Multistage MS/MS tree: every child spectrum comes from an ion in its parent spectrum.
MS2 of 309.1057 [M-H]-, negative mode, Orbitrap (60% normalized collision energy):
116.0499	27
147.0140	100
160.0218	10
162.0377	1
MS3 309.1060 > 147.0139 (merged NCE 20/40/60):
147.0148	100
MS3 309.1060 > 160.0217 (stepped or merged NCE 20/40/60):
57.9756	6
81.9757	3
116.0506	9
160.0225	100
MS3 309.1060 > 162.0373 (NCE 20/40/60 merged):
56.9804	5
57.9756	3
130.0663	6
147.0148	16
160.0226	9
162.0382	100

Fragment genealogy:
C18H17N2OS- -(C10H12NO)-> C8H5NS-
C18H17N2OS- -(C9H11NO)-> C9H6NS-
C18H17N2OS- -(C9H9NO)-> C9H8NS-
Elemental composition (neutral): C18H18N2OS. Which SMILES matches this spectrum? c1c(C)cc(C)cc1NC(=O)CSc1c[nH]c2ccccc12.
